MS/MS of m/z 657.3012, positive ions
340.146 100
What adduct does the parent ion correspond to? [2M+Na]+. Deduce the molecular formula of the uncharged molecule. C17H23N3OS. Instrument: Bruker timsTOF Pro 2. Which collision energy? 40 eV. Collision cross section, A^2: 269.9.
